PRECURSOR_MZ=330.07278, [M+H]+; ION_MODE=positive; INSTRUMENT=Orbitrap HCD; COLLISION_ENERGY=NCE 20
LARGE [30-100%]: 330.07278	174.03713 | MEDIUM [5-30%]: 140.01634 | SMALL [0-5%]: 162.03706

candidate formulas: C16H15N3OS2 (-0.5 ppm), C12H12FN3O7 (-1.3 ppm), C8H17ClFN7S2 (-1.3 ppm), C8H8F5N7O2 (-1.4 ppm), C10H13Cl2N9 (-4.8 ppm); 42 CHNOPSFCl formulas within 5 ppm
formula: C16H15N3OS2
fragments: 174.03713 C10H8NS+; 140.01634 C6H6NOS+
groups: amide; pyridine; thiophene; thiazole
smiles: Cc1nc(C)c(C(=O)NCc2cccnc2-c2cccs2)s1
